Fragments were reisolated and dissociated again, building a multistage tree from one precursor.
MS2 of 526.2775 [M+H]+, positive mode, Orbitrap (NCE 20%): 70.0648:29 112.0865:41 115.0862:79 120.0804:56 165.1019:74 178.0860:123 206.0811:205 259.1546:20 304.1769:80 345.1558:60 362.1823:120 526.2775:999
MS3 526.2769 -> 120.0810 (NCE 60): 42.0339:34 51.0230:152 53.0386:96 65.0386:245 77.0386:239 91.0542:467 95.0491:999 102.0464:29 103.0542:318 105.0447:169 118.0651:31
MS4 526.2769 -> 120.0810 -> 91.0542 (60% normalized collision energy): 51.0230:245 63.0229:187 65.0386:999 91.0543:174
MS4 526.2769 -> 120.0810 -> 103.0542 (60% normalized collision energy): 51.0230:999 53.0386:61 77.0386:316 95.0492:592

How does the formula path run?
C26H36N7O5+ -(C18H26N6O5)-> C8H10N+ -(CH3N)-> C7H7+
C26H36N7O5+ -(C18H26N6O5)-> C8H10N+ -(H3N)-> C8H7+
Best-fit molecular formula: C26H35N7O5
Compound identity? DTP3
Which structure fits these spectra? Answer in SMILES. c1cccc(CC(NC(=O)C(CCCN=C(N)N)NC(=O)C(Cc2ccc(O)cc2)NC(C)=O)C(N)=O)c1
